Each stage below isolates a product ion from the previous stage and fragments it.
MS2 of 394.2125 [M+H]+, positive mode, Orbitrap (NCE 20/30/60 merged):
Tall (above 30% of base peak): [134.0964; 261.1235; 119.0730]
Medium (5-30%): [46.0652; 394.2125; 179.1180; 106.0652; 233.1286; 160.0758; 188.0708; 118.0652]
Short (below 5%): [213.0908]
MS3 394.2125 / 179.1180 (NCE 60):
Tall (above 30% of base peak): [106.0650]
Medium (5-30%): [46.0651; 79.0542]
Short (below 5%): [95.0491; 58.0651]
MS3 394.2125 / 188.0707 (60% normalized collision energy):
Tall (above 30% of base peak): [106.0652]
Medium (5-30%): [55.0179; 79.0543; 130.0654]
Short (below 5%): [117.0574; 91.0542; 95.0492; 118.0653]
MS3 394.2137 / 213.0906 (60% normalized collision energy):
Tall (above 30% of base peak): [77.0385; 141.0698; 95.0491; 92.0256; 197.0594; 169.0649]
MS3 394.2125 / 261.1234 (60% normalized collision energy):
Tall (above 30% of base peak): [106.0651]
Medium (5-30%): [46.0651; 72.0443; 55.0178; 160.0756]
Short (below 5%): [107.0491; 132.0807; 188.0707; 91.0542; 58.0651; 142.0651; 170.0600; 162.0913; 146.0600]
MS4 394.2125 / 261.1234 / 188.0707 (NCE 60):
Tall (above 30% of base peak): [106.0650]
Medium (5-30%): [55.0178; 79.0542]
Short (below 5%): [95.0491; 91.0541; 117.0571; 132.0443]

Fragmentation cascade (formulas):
C23H28N3O3+, minus C13H13NO2 gives C10H15N2O+
C23H28N3O3+, minus C12H18N2O gives C11H10NO2+
C23H28N3O3+, minus C9H11N gives C14H17N2O3+, minus C3H7NO gives C11H10NO2+
Empirical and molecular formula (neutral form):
C23H27N3O3
Enter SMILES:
c1cc(CC(=O)N(C)C)ccc1NC(=O)C1CC(=O)N(c2ccccc2CC)C1
